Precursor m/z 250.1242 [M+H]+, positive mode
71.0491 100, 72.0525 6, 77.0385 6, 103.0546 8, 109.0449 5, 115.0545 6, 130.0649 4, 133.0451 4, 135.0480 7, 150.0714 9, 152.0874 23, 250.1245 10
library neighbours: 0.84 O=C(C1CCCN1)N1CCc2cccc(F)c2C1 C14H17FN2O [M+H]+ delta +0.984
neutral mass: 249.1165
formula: C14H16FNO2
fragments: 152.0874 C9H11FN+, 150.0714 C9H9FN+, 135.0480 C8H6FN+, 103.0546 C8H7+, 71.0491 C4H7O+
diagnostic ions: 109.0449 = fluorobenzyl, 77.0385 = phenyl
smiles: c1(NC(=O)C2CCCO2)ccc(C2CC2)c(F)c1
name: (2S)-N-(4-cyclopropyl-3-fluorophenyl)oxolane-2-carboxamide
instrument: Bruker timsTOF Pro 2
collision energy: 20/40/60 eV combined
ccs: 158.7
